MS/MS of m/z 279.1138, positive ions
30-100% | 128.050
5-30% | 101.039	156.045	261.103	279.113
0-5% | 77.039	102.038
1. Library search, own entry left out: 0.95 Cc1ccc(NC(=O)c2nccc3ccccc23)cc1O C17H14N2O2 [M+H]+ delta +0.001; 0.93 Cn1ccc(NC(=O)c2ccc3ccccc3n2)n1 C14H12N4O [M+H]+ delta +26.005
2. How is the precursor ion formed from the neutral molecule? [M+H]+
3. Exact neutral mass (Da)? 278.1055
4. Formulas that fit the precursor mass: C6H17ClF2N6O2 (-1.6 ppm), C17H14N2O2 (+3.6 ppm), C13H20ClFO3 (-7.1 ppm), C14H18N2O2S (-8.5 ppm); 28 CHNOPSFCl formulas within 10 ppm
5. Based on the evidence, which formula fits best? C17H14N2O2
6. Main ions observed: 261.103 C17H13N2O+; 156.045 C10H6NO+; 128.050 C9H6N+; 77.039 C6H5+
7. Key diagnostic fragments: 77.039 = phenyl
8. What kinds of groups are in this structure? amide; methoxy; benzene ring; pyridine
9. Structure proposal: c1cnc(C(=O)Nc2ccccc2OC)c2ccccc12
10. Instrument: Bruker timsTOF Pro 2
11. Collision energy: 20/40/60 eV combined
12. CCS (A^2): 161.6
